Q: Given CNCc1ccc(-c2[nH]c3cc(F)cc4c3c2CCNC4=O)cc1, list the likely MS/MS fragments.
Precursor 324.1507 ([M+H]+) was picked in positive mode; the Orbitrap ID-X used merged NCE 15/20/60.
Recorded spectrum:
BIG PEAKS: m/z 236.087	293.109
MID-SIZE PEAKS: m/z 235.080	264.082
SMALL PEAKS: m/z 221.064	240.082	248.087	268.078
